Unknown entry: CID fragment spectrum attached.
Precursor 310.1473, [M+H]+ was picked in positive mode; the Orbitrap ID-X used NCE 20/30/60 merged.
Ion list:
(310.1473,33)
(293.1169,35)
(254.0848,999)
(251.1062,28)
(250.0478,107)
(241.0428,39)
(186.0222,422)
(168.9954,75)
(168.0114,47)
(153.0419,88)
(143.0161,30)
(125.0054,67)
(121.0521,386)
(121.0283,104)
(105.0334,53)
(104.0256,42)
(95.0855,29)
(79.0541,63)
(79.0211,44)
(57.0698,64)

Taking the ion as [M+H]+, the neutral mass is 310.1473 - 1.0073 = 309.1400 Da.
There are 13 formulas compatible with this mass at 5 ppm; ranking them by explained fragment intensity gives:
C16H23NO3S +0.5 ppm, 92%
C14H17F2N5O -0.3 ppm, 78%
C14H25F2NS2 +1.2 ppm, 64%
The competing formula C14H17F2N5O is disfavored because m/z 168.9954, explained by C16H23NO3S as C7H5O3S+, is not a subformula ion of it.
C16H23NO3S accounts for the largest share of fragment intensity and is selected (+0.5 ppm, RDBE 6).
Which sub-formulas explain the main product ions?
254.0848 C12H16NO3S+, loss of butene (C4H8)
186.0222 C7H8NO3S+, loss of C9H16
168.9954 C7H5O3S+, loss of C9H19N
125.0054 C6H5OS+, loss of C10H19NO2
121.0521 C7H7NO+, loss of C9H17O2S
Fragment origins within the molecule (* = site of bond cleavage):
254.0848 *NC(=O)c1ccc(S(=O)(=O)C2CCCC2)cc1
186.0222 *NC(=O)c1ccc(S(*)(=O)=O)cc1
168.9954 *C(=O)c1ccc(S(*)(=O)=O)cc1
121.0521 *NC(=O)c1ccc(*)cc1
Final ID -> C1CCCC1S(=O)(=O)c1ccc(C(=O)NC(C)(C)C)cc1 | C16H23NO3S
